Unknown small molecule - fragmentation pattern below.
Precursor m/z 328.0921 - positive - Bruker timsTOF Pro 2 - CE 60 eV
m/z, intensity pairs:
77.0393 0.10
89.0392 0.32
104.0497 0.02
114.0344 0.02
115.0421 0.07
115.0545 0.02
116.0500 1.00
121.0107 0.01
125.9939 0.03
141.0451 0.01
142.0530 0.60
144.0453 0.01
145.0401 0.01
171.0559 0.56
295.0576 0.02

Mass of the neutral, [M+H]+ basis: 328.0921 - 1.0073 = 327.0848 Da
Formula: C17H14FN3OS, +2.0 ppm, RDBE 12 (one of 67 candidates at 10 ppm).
Explained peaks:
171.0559 C10H7N2O+, loss of C7H8FNS
142.0530 C9H6N2+, loss of C8H9FNOS
This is N-[3-fluoro-4-(methylsulfanyl)phenyl]-1-phenyl-1H-pyrazole-3-carboxamide (C17H14FN3OS): c1(C(=O)Nc2ccc(SC)c(F)c2)ccn(-c2ccccc2)n1
